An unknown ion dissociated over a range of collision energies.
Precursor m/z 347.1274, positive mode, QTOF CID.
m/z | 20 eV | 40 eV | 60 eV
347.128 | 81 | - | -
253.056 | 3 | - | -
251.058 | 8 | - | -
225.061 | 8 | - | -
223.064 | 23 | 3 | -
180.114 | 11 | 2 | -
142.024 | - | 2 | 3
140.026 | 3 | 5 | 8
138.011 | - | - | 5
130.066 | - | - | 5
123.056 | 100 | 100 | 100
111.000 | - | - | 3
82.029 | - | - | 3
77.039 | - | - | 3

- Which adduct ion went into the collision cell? [M+H]+
- Formula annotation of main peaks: 223.064 C11H12ClN2O+, 180.114 C9H14N3O+, 123.056 C6H7N2O+
- Suggest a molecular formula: C17H19ClN4O2
- Propose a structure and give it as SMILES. Cc1cc(C(=O)N(C)C2CCN(c3ccccc3Cl)C2=O)n(C)n1
